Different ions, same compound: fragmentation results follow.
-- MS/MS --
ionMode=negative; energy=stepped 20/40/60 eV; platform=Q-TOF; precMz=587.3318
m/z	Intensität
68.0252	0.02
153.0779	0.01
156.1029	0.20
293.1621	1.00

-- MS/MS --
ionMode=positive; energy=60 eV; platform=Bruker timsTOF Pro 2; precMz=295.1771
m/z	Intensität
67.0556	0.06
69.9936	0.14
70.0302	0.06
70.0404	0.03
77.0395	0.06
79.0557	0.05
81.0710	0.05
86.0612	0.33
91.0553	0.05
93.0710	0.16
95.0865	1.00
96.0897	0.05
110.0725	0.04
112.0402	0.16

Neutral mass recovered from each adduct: 294.1695 from 587.3318 as [2M-H]-, 294.1698 from 295.1771 as [M+H]+.
{"formula": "C14H22N4O3", "fragments": "from the [2M-H]- precursor, 293.1621 C14H21N4O3-, 156.1029 C8H14NO2-", "smiles": "O=C(CCCn1cncn1)NC1CCCCCC1C(=O)O"}
